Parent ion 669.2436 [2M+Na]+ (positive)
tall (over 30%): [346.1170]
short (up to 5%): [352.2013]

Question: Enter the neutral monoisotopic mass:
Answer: 323.1270
Question: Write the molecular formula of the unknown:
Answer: C18H17N3O3
Question: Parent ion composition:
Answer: C36H34N6NaO6+
Question: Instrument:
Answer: Bruker timsTOF Pro 2
Question: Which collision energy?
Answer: 20 eV
Question: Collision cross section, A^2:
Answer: 250.2
